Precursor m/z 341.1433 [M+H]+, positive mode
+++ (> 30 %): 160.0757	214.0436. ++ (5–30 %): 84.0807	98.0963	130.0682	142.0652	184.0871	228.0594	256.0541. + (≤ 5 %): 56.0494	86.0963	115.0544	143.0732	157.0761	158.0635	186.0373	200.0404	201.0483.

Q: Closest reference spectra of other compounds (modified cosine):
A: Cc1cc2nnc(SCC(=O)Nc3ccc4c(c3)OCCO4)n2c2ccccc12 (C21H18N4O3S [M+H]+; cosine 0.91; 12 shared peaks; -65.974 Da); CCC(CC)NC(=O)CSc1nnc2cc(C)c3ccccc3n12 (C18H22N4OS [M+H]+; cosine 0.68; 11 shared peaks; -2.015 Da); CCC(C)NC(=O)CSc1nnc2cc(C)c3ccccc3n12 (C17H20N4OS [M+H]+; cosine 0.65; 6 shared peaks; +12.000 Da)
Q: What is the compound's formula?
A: C18H20N4OS
Q: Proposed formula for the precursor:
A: C18H21N4OS+
Q: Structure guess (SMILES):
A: Cc1cc2nnc(SCC(=O)N3CCCCC3)n2c2ccccc12
Q: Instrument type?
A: Orbitrap ID-X
Q: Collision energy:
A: NCE 60%
